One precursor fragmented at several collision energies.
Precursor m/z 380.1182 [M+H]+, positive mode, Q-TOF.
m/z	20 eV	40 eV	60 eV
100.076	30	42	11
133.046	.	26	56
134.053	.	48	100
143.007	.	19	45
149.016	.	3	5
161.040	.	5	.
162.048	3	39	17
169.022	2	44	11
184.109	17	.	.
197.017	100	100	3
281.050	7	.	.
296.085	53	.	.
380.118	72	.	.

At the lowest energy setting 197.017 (C10H7ClFO+) is the base peak; at the highest, 134.053 (C9H7F+) is.
1. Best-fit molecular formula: C18H19ClFN3O3
2. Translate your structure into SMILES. COC1CC(c2nnc(C)o2)N(C(=O)C2CC2c2c(F)cccc2Cl)C1
